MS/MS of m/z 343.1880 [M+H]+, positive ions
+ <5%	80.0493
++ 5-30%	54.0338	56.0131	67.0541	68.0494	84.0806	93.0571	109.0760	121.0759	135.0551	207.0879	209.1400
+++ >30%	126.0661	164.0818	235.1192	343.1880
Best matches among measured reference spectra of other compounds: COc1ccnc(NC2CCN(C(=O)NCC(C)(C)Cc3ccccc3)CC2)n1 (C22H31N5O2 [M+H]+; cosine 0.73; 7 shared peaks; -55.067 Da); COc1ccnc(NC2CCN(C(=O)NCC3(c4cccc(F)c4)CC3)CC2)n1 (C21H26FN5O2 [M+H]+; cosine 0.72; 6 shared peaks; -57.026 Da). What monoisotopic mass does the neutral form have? 342.1804. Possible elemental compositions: C17H22N6O2 (+0.9 ppm), C14H31FN2O2S2 (-1.1 ppm), C16H27ClN4O2 (-4.5 ppm); 22 CHNOPSFCl formulas within 5 ppm. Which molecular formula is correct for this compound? C17H22N6O2. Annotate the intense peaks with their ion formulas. 235.1192 C11H15N4O2+, 164.0818 C8H10N3O+, 135.0551 C7H7N2O+, 126.0661 C5H8N3O+, 68.0494 C4H6N+. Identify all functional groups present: urea; pyridine; piperidine. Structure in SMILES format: O=C(NCc1ccncc1)N1CCC(n2nc(C3CC3)[nH]c2=O)CC1. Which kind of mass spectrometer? Orbitrap ID-X, MSn scans merged into one pseudo-MS2. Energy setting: stepped or merged NCE 20/30/40/60.
